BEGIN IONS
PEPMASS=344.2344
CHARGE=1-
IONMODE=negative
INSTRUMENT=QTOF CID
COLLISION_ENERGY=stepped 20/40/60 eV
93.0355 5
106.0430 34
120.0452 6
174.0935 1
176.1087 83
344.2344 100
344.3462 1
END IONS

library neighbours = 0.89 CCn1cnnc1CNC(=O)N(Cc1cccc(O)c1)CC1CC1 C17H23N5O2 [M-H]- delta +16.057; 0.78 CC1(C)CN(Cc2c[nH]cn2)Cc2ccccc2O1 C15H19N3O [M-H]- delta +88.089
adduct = [M-H]-
formula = C20H31N3O2
fragments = 176.1087 C11H14NO-, 120.0452 C7H6NO-, 93.0355 C6H5O-
smiles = CC1CCCCN1CCNC(=O)N(Cc1cccc(O)c1)CC1CC1
